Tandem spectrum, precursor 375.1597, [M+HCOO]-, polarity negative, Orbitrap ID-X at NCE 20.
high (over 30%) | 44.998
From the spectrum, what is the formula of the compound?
C15H26N2O4S
Report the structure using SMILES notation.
CC(=O)N1CCCC(C(=O)N2CCC(C)(C)S(=O)(=O)CC2)C1
